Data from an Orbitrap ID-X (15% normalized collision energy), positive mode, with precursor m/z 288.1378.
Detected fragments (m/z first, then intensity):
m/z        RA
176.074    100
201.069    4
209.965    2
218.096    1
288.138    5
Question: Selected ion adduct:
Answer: [M+H]+
Question: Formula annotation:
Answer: C12H21N3O3S
Question: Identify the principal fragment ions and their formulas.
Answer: 176.074 C7H14NO2S+
Question: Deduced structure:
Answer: CCCc1nc(CN(CC)C2CCS(=O)(=O)C2)no1
